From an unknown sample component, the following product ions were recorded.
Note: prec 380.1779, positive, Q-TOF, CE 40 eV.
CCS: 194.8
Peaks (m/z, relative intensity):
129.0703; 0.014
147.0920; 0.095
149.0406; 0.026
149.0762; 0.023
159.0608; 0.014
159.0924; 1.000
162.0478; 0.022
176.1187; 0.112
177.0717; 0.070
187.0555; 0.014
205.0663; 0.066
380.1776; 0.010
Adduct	[M+H]+
Neutral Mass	379.1696
Precursor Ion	C22H23FN3O2+
Fragments	205.0663 C12H10FO2+, 177.0717 C11H10FO+, 176.1187 C10H14N3+, 147.0920 C9H11N2+
Formula	C22H22FN3O2
Rdbe	13
Groups	amide, benzene ring, imidazole, aryl fluoride
Smiles	Cn1c(CCNC(=O)C2CC23CCOc2ccc(F)cc23)nc2ccccc21
